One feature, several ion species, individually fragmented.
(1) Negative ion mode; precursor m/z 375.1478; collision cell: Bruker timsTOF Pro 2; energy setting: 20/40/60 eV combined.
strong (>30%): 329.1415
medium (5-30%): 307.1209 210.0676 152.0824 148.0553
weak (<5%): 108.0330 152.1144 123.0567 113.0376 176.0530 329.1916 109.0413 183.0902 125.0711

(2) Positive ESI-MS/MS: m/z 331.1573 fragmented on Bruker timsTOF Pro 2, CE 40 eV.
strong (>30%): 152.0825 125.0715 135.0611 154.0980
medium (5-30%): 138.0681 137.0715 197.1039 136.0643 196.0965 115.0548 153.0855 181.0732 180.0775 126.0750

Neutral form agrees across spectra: 330.1496 from 375.1478 as [M+HCOO]-; 330.1500 from 331.1573 as [M+H]+.
1. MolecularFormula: C17H19FN4O2
2. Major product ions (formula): from the [M+HCOO]- precursor, 329.1415 C17H18FN4O2-; 152.0824 C7H10N3O-; 148.0553 C9H7FN-; 108.0330 C5H4N2O-
3. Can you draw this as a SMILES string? Cn1nc(O)c2c1CN(C(=O)NC1CCc3c(F)cccc31)CC2
